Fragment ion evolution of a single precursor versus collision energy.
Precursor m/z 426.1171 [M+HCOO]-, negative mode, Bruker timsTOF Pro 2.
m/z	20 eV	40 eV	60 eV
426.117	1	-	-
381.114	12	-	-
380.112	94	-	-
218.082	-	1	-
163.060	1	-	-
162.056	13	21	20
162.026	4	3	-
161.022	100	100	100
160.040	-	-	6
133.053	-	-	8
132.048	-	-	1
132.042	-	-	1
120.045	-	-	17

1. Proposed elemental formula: C19H18F3NO4
2. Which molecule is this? 7-{2-hydroxy-3-[2-(trifluoromethyl)phenoxy]propoxy}-1,2,3,4-tetrahydroquinolin-2-one
3. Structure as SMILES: c1(C(F)(F)F)ccccc1OCC(O)COc1ccc2c(c1)NC(=O)CC2
